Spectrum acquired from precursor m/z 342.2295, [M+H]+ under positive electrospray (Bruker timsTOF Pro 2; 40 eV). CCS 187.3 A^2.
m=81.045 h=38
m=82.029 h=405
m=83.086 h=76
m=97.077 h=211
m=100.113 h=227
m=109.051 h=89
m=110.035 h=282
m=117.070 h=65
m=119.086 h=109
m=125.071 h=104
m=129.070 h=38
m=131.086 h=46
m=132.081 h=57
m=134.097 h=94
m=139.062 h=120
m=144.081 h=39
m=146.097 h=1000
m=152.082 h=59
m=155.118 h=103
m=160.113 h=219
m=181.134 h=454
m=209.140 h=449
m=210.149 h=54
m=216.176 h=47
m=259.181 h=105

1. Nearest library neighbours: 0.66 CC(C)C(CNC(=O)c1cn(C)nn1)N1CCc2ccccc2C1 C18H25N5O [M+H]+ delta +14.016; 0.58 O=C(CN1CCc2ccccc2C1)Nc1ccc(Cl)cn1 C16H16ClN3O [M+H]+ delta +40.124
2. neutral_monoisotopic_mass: 341.2216
3. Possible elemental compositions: C11H29ClFN9 (+1.1 ppm), C19H27N5O (+1.9 ppm), C17H32N3O2P (-2.9 ppm), C14H33FN3O3P (-6.3 ppm); 18 CHNOPSFCl formulas within 10 ppm
4. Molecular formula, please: C19H27N5O
5. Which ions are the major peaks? 209.140 C10H17N4O+; 181.134 C10H17N2O+; 146.097 C10H12N+; 110.035 C4H4N3O+; 100.113 C6H14N+
6. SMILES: Cn1cc(C(=O)NC(CN2CCc3ccccc3C2)C(C)(C)C)nn1
